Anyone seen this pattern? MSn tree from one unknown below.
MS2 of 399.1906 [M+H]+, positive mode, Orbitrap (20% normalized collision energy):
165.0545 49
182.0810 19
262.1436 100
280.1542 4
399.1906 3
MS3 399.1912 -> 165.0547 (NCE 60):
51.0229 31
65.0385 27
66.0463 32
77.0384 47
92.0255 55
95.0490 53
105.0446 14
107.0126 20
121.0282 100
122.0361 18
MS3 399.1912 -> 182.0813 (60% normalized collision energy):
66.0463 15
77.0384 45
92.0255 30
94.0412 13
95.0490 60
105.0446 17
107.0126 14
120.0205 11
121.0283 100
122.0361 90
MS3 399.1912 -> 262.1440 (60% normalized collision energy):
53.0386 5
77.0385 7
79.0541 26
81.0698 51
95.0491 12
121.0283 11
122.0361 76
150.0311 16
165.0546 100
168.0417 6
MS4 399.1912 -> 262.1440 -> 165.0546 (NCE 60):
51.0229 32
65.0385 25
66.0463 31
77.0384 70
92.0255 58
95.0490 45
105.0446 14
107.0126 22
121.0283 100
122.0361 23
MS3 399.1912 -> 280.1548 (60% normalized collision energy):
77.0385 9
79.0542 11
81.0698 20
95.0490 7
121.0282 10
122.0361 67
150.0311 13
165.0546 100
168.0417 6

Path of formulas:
C22H27N2O5+ -(C13H18N2O2)-> C9H9O3+
C22H27N2O5+ -(C13H15NO2)-> C9H12NO3+
C22H27N2O5+ -(C7H7NO2)-> C15H20NO3+ -(C6H11N)-> C9H9O3+
C22H27N2O5+ -(C7H5NO)-> C15H22NO4+
Determine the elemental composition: C22H26N2O5. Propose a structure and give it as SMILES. COc1cccc(C(=O)NC2CCCC(OC(=O)Nc3ccccc3)C2)c1OC.
